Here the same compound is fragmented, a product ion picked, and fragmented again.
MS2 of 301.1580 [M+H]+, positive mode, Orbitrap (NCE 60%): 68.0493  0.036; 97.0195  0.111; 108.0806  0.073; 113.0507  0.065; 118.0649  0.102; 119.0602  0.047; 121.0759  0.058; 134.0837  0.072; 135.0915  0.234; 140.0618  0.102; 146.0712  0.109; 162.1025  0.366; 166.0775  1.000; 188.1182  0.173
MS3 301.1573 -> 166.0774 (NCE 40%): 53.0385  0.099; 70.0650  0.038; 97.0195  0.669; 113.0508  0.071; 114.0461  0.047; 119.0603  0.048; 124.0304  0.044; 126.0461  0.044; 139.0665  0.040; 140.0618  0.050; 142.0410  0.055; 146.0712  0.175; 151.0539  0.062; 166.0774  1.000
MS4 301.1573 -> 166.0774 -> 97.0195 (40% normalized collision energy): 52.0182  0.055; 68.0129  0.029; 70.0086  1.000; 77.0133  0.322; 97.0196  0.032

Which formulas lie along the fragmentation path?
C15H18FN6+ -(C7H9N3)-> C8H9FN3+ -(C4H7N)-> C4H2FN2+
Determine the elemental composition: C15H17FN6
Which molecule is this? 4-Cyclopropyl-6-[4-(5-fluoropyrimidin-4-yl)piperazin-1-yl]pyrimidine
Which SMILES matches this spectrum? Fc1cncnc1N1CCN(c2cc(C3CC3)ncn2)CC1
